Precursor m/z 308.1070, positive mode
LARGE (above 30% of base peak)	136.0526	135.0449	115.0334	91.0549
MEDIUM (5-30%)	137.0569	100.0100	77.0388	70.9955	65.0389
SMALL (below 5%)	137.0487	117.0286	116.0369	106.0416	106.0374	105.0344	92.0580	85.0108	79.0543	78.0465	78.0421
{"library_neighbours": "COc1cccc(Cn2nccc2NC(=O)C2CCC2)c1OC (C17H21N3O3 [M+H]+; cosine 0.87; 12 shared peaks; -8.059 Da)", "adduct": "[M+H]+", "formula": "C14H17N3O3S", "smiles": "CCc1nnsc1C(=O)NCc1cccc(OC)c1OC", "instrument": "Bruker timsTOF Pro 2", "collision_energy": "60 eV", "ccs": "171.3"}
